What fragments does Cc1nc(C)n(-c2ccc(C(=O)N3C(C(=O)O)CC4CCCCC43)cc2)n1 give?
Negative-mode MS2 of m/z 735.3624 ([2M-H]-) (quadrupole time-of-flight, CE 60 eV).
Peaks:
150.0923 <0.06> 172.0885 <1.00> 200.0835 <0.06> 293.1777 <0.07> 321.1730 <0.38> 323.1878 <0.39> 367.1771 <0.40>
CCS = 271.4
